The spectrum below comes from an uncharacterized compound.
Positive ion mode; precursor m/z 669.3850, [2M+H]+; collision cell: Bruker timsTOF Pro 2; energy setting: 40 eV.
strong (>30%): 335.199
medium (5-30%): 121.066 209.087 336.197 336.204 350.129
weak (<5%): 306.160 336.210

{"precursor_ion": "C36H53N4O8+", "formula": "C18H26N2O4", "rdbe": "7", "smiles": "COc1ccccc1CN(CC1CCCO1)C(=O)C1CNCCO1"}
